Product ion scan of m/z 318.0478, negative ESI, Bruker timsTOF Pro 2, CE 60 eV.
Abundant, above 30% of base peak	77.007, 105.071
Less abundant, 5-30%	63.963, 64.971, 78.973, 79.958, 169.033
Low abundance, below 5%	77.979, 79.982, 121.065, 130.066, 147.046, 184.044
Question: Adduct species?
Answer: [M-H]-
Question: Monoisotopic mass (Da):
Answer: 319.0548
Question: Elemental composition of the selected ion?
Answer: C12H16NO5S2-
Question: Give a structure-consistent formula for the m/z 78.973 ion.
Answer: HNO2S-
Question: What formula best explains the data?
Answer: C12H17NO5S2
Question: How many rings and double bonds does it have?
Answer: 5
Question: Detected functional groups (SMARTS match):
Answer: carboxylic acid; sulfonamide; benzene ring
Question: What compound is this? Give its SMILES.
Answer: S(=O)(=O)(NCCS(C)=O)c1ccc(C)c(C(=O)O)c1C
